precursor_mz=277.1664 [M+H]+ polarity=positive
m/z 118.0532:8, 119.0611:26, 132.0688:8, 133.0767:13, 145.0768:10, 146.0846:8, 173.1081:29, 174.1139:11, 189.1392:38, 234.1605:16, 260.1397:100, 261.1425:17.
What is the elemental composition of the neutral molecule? C14H20N4O2. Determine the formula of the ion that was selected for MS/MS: C14H21N4O2+. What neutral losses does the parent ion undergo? H3N (ammonia) to 260.1397, CHNO (isocyanic acid) to 234.1605. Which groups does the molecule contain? amide; imide; aniline nitrogen; urea; benzene ring; piperidine. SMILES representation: NC(=O)NC(=O)CNc1ccccc1N1CCCCC1. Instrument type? Bruker timsTOF Pro 2. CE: stepped 20/40/60 eV. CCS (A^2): 162.9.
